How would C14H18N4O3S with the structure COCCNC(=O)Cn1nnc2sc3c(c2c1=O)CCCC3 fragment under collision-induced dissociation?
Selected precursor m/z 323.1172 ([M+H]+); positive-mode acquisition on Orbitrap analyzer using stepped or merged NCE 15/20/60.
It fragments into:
"Mass","Intensity","annotation"
"323.117","83.9","C14H19N4O3S+"
"263.085","37.7",""
"248.049","19.6","C11H10N3O2S+"
"235.144","25.6",""
"235.090","100.0",""
"234.136","21.7",""
"210.058","50.9",""
"192.048","74.5",""
"181.032","60.5",""
"164.016","19.8",""
"117.078","19.7",""
"87.068","28.4","C4H9NO+"
"85.052","19.5",""
"58.041","35.1","C3H6O+"
"56.049","24.0","C3H6N+"
"45.033","21.6","C2H5O+"
